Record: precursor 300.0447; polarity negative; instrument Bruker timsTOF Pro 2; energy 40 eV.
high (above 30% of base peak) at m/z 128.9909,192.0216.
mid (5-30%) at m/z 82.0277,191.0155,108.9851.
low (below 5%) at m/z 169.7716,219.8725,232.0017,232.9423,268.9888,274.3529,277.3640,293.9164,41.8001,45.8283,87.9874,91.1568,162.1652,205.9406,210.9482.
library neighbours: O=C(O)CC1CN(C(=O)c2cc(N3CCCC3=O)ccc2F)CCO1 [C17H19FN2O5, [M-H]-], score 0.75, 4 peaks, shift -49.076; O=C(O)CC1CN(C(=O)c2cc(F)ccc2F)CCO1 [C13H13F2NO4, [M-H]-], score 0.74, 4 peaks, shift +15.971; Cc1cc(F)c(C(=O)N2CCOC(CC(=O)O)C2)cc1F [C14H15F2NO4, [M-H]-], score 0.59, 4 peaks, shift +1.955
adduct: [M-H]-
candidate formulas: C13H13ClFNO4 (+0.9 ppm), C15H4FN7 (+2.5 ppm), C10H10F2N5O2P (-6.8 ppm), C10H13ClN5O2P (+8.1 ppm), C9H9ClFN7O2 (+9.8 ppm); 54 CHNOPSFCl formulas within 10 ppm
formula: C13H13ClFNO4
precursor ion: C13H12ClFNO4-
smiles: O=C(O)CC1CN(C(=O)c2ccc(Cl)cc2F)CCO1
